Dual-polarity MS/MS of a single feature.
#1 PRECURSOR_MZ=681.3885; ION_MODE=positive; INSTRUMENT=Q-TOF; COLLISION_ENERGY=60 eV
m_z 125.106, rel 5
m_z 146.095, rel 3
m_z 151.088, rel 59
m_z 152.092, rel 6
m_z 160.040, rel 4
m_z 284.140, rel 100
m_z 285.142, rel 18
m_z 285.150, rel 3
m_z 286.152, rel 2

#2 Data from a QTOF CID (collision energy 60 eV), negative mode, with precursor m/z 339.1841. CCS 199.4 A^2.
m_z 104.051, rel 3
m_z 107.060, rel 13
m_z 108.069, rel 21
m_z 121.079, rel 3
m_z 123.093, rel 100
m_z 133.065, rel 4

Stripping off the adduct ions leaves 340.1906 from 681.3885 as [2M+H]+; 340.1914 from 339.1841 as [M-H]-.
formula	C19H24N4O2
fragments	from the [M-H]- precursor, 123.093 C7H11N2-; 121.079 C7H9N2-; 108.069 C6H8N2-; 107.060 C6H7N2-
smiles	Cc1n[nH]c(C(C)C)c1C(=O)NCc1ccc(C(=O)NC2CC2)cc1
